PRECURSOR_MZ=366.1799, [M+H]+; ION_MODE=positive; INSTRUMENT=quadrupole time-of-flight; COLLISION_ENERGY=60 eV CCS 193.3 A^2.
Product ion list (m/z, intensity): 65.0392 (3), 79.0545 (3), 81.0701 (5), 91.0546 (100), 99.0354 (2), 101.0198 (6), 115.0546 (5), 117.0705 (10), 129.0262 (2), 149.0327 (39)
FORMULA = C19H22F3N3O
SMILES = CN(C(=O)Cn1ccc(C(F)(F)F)n1)C1CCC(c2ccccc2)CC1
NAME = N-methyl-N-(4-phenylcyclohexyl)-2-[3-(trifluoromethyl)-1H-pyrazol-1-yl]acetamide
